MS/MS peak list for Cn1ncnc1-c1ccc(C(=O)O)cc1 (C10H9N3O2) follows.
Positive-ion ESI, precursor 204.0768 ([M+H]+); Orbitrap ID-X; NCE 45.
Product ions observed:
M (5–30 %): m/z 160.0866,104.0491,92.0491,91.0539,117.0570,158.0709
S (> 30 %): m/z 204.0764,57.0445
